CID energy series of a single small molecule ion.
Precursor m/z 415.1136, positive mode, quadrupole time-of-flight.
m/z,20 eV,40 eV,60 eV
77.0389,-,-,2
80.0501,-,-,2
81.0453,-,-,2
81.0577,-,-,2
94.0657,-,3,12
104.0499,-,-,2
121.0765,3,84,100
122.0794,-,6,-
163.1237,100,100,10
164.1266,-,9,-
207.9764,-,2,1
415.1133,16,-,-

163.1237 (C10H15N2+) is most intense at low collision energy but is overtaken by 121.0765 (C7H9N2+) at high collision energy.
1. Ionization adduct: [M+H]+
2. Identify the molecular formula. C20H23BrN4O
3. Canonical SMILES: c1(CC(=O)NC2CCCc3cn(C(C)C)nc32)c[nH]c2cc(Br)ccc12
